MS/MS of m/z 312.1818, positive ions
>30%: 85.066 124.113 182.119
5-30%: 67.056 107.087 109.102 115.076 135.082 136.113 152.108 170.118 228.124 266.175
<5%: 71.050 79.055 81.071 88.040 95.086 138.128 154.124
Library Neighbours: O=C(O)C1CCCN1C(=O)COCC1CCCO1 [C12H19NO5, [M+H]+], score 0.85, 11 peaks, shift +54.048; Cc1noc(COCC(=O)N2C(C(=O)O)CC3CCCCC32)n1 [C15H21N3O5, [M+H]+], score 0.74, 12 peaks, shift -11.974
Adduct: [M+H]+
Neutral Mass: 311.1733
Formula: C16H25NO5
Fragments: 266.175 C15H24NO3+; 182.119 C10H16NO2+; 136.113 C9H14N+; 135.082 C9H11O+; 124.113 C8H14N+; 115.076 C6H11O2+; 107.087 C8H11+; 85.066 C5H9O+
Groups: carboxylic acid; amide; pyrrolidine
Smiles: O=C(O)C1CC2CCCCC2N1C(=O)COCC1CCCO1
Instrument: Bruker timsTOF Pro 2
Collision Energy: 40 eV
